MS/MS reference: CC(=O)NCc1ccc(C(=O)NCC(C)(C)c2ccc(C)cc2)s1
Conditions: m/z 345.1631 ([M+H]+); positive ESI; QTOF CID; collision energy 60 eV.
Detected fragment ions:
tall (>30%) | 105.0707	112.0225
medium (5-30%) | 77.0398	79.0554	97.0117	103.0552	110.9910	140.0172
